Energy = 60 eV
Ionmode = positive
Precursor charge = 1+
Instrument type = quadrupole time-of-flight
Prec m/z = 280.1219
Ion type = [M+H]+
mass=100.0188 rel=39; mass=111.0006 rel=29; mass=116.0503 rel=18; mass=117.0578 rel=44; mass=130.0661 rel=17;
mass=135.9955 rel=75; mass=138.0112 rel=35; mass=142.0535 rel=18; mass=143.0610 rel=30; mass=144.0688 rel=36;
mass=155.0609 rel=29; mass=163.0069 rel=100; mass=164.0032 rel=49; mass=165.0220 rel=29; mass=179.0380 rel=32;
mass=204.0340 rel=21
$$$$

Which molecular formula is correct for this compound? C14H18ClN3O
Structure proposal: CC(O)CN1CCN(c2cc(Cl)ccc2C#N)CC1
